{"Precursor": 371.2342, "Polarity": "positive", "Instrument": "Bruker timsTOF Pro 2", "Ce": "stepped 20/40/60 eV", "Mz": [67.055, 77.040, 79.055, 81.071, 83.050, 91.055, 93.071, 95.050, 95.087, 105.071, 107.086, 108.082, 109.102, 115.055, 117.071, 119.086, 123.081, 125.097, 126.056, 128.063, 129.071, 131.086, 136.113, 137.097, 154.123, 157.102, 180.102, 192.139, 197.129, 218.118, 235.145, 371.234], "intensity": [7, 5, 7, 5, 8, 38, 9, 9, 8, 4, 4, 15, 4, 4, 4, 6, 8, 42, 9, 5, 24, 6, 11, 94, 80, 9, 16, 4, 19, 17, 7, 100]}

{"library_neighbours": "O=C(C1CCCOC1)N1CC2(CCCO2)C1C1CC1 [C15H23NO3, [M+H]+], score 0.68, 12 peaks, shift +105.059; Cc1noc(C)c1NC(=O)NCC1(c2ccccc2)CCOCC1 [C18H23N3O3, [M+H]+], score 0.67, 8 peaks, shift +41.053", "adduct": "[M+H]+", "candidate_formulas": "C22H30N2O3 (+3.5 ppm), C18H34F3O2P (+5.6 ppm), C17H31ClN6O (+5.8 ppm); 42 CHNOPSFCl formulas within 10 ppm", "formula": "C22H30N2O3", "fragments": "154.123 C9H16NO+, 137.097 C9H13O+, 125.097 C8H13O+", "smiles": "O=C(NCC1(c2ccccc2)CCOCC1)N1CC2(CCCO2)C1C1CC1"}
